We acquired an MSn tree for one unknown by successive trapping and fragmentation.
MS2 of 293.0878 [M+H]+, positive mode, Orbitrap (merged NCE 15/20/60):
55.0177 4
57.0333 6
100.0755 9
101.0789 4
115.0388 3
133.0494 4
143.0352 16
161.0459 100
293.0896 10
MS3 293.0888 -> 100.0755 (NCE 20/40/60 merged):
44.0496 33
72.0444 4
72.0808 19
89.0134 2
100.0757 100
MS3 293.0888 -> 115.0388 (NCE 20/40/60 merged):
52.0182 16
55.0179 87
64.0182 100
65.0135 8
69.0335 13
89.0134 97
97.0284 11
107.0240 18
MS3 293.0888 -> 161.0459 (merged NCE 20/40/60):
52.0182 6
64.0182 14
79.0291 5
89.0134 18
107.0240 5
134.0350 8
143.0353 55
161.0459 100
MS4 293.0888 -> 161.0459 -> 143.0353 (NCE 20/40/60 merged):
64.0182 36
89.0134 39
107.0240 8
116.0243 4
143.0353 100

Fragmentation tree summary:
C12H13N4O5+ -(C7H6N4O2)-> C5H7O3+
C12H13N4O5+ -(C5H8O4)-> C7H5N4O+ -(H2O)-> C7H3N4+
Question: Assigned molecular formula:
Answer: C12H12N4O5
Question: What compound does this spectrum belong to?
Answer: Jaspamycin
Question: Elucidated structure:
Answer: N#Cc1cn(C2OC(CO)C(O)C2O)c2nc[nH]c(=O)c12
